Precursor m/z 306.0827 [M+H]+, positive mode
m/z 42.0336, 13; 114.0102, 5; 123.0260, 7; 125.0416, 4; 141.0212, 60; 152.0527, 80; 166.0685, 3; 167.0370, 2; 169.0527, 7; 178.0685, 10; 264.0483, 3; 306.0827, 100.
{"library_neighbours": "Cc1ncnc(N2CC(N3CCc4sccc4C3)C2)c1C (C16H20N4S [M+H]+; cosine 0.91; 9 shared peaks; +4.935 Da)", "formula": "C15H16ClN3S", "precursor_ion": "C15H17ClN3S+", "fragments": "178.0685 C10H12NS+; 169.0527 C8H10ClN2+; 152.0527 C8H10NS+; 141.0212 C6H6ClN2+; 125.0416 C7H9S+; 123.0260 C7H7S+; 114.0102 C5H5ClN+; 42.0336 C2H4N+", "smiles": "Clc1cnccc1N1CC(N2CCc3sccc3C2)C1", "instrument": "Orbitrap ID-X", "collision_energy": "merged NCE 20/30/45/60"}
